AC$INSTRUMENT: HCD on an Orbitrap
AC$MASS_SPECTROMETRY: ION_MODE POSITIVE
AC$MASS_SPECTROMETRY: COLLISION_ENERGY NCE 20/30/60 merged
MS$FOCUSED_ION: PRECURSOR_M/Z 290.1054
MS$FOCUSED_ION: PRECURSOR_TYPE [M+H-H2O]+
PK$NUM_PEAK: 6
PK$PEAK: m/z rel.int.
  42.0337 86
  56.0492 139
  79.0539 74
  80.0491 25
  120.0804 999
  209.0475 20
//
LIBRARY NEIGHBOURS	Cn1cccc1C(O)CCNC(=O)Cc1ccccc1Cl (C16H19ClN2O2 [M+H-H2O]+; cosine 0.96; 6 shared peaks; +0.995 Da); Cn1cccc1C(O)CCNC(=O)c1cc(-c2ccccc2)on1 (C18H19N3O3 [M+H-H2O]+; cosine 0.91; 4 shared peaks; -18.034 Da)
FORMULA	C15H18ClN3O2
FRAGMENTS	120.0804 C8H10N+, 79.0539 C6H7+, 56.0492 C3H6N+, 42.0337 C2H4N+
SMILES	Cn1cccc1C(O)CCNC(=O)Nc1ccccc1Cl
